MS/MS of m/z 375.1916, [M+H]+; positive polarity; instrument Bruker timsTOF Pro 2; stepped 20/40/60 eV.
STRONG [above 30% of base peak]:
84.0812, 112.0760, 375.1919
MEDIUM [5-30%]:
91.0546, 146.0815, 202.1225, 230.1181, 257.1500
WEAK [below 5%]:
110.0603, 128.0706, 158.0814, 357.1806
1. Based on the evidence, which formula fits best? C20H26N2O5
2. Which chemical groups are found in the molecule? carboxylic acid, amide, alcohol, benzene ring, piperidine
3. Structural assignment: O=C(Cc1ccccc1)N1CCCC(C(=O)N2CCC(O)(C(=O)O)CC2)C1
